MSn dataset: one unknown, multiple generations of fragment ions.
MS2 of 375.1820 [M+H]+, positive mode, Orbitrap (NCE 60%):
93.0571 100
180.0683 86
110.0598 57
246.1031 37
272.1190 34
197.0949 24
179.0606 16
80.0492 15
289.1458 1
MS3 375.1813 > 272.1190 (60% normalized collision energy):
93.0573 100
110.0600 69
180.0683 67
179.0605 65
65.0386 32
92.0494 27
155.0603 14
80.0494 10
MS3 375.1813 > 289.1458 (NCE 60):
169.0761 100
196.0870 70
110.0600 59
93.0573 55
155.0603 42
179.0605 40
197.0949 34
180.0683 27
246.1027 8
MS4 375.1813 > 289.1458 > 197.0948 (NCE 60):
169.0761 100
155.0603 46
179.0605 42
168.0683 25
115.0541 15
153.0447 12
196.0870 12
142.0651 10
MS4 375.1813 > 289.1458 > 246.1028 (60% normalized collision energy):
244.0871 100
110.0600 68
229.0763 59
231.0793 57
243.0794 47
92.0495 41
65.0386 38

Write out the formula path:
C22H23N4O2+ -(C4H9NO2)-> C18H14N3+
C22H23N4O2+ -(C4H6O2)-> C18H17N4+ -(C6H6N)-> C12H11N3+
C22H23N4O2+ -(C4H6O2)-> C18H17N4+ -(C2H5N)-> C16H12N3+
- what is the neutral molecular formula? C22H22N4O2
- Output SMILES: CC(C)OC(=O)NC1Cc2c(n(Cc3ccccn3)c3ccc(C#N)cc23)C1
